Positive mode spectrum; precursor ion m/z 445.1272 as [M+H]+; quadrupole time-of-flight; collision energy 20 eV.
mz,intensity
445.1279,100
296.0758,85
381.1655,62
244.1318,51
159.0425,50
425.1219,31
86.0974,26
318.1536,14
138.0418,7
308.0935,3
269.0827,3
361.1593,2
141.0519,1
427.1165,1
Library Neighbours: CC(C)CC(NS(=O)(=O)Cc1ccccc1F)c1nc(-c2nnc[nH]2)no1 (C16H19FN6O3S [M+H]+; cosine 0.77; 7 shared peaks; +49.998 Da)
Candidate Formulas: C17H19F3N6O3S (+1.8 ppm), C15H25FN2O10S (-3.3 ppm), C24H25FO3S2 (-6.7 ppm), C15H18F6N6OS (+7.3 ppm), C17H23ClFN6O3P (-9.6 ppm); 308 CHNOPSFCl formulas within 10 ppm
Formula: C17H19F3N6O3S
Fragments: 425.1219 C17H19F2N6O3S+, 86.0974 C5H12N+
Smiles: CC(C)CC(NS(=O)(=O)Cc1cccc(C(F)(F)F)c1)c1nc(-c2nnc[nH]2)no1
